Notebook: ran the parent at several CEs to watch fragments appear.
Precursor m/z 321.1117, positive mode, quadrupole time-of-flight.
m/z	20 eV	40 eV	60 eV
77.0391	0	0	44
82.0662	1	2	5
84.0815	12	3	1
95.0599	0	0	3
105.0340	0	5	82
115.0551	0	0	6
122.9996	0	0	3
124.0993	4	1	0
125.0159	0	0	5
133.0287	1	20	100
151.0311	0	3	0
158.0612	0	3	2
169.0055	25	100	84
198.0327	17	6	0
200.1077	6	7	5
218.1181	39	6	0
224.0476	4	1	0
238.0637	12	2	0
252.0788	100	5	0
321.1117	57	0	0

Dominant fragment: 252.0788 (C13H15ClNO2+) at low energy, 133.0287 (C8H5O2+) at high energy.
Question: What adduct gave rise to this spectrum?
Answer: [M+H]+
Question: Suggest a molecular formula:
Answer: C15H17ClN4O2
Question: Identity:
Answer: 2-chloro-3-{[3-(1H-1,2,3-triazol-1-yl)piperidin-1-yl]methyl}benzoic acid
Question: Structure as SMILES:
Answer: O=C(O)c1cccc(CN2CCCC(n3ccnn3)C2)c1Cl
